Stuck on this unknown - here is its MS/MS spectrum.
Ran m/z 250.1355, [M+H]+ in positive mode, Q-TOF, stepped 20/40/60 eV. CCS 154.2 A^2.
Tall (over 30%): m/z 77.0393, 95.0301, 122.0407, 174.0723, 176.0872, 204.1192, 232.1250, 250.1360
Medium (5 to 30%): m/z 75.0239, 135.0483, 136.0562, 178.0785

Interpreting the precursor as [M+H]+ gives M = 250.1355 - 1.0073, i.e. 249.1282 Da.
There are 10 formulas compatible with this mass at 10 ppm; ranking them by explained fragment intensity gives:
C13H16FN3O +1.9 ppm, 100%
C6H13F2N9 +8.1 ppm, 70%
C8H19N5O2S +9.1 ppm, 58%
C10H17F2N3O2 -2.6 ppm, 39%
C16H15N3 +6.5 ppm, 22%
Anyone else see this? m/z 232.1250 fits C13H15FN3+ from C13H16FN3O but nothing from C6H13F2N9.
We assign C13H16FN3O, which fits the MS/MS peaks best (+1.9 ppm; RDBE = 7).
With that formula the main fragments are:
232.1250 C13H15FN3+, loss of water (H2O)
178.0785 C9H9FN3+, loss of C4H8O
95.0301 C6H4F+, loss of C7H13N3O
The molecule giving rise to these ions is c1cccc(F)c1-n1cc(CC(C)(O)CC)nn1 (C13H16FN3O).
